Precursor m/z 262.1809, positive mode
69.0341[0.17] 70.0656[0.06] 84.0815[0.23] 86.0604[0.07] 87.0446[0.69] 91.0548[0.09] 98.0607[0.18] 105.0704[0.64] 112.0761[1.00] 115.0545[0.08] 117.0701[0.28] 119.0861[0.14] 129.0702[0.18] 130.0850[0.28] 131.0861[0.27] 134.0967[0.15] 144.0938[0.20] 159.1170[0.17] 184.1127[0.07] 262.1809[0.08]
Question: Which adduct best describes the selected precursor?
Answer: [M+H]+
Question: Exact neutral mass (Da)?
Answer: 261.1729
Question: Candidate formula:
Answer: C16H23NO2
Question: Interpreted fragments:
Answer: 144.0938 C11H12+, 131.0861 C10H11+, 130.0850 C6H12NO2+, 117.0701 C9H9+, 112.0761 C6H10NO+, 105.0704 C8H9+, 87.0446 C4H7O2+, 84.0815 C5H10N+
Question: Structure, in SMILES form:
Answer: Cc1ccccc1C1CC(C)N(CCCC(=O)O)C1
Question: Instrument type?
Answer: Bruker timsTOF Pro 2
Question: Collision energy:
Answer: 40 eV
Question: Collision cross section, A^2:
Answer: 163.9
